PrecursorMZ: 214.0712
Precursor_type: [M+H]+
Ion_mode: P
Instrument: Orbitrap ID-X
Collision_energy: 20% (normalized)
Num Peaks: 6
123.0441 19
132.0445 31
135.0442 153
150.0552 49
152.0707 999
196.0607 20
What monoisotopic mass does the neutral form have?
213.0637
Formula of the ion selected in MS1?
C9H12NO5+
Which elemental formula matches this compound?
C9H11NO5
Annotation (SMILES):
NC(C(=O)O)C(O)c1ccc(O)c(O)c1
Identified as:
droxidopa
